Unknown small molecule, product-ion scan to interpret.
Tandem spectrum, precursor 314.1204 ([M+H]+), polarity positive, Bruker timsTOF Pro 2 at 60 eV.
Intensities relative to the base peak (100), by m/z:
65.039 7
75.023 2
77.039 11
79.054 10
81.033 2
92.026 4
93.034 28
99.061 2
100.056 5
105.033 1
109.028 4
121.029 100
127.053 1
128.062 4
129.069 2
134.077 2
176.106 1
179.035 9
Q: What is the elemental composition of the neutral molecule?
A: C15H17F2NO4
Q: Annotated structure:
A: O=C(O)COc1ccc(C(=O)N2CCC(C(F)F)CC2)cc1
